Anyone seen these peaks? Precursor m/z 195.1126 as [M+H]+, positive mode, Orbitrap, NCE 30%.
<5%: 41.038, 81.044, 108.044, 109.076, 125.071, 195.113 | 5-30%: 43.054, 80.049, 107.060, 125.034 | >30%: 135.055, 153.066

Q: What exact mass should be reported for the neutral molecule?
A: 194.1055
Q: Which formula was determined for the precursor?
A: C10H15N2O2+
Q: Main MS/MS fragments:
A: 153.066 C7H9N2O2+, 135.055 C7H7N2O+, 107.060 C6H7N2+
Q: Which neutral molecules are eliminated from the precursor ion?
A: C3H6 (propene) to 153.066, C4H8O2 (C4H8O2) to 107.060
Q: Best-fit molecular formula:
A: C10H14N2O2
Q: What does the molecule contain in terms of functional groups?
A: carboxylic acid, pyrazole
Q: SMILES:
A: CC(C)n1ncc(C(=O)O)c1C1CC1
